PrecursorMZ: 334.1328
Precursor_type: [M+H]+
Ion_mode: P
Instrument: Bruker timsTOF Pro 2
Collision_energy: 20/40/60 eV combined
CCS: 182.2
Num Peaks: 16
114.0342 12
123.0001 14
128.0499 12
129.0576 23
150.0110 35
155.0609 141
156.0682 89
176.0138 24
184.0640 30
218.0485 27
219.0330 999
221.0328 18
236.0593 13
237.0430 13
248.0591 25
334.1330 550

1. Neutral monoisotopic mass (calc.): 333.1244
2. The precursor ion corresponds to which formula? C17H21ClN3O2+
3. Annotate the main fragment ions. 219.0330 C11H8ClN2O+; 156.0682 C10H8N2+; 155.0609 C10H7N2+
4. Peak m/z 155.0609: C10H7N2+
5. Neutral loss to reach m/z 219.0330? C6H13NO
6. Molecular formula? C17H20ClN3O2
7. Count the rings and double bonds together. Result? 9
8. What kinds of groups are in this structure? amide, benzene ring, pyrazole, aryl chloride
9. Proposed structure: Cc1cc(C(=O)NCC2(C)CCOC2)nn1-c1cccc(Cl)c1
